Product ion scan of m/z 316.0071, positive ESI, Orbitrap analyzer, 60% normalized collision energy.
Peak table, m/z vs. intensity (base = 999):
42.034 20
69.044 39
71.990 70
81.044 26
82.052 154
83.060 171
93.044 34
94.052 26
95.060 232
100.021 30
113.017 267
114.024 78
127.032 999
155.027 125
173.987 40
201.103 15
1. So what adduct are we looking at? [M+H]+
2. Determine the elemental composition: C12H11Cl2N3OS
3. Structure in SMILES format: Cn1ccnc1SCC(=O)Nc1cc(Cl)ccc1Cl
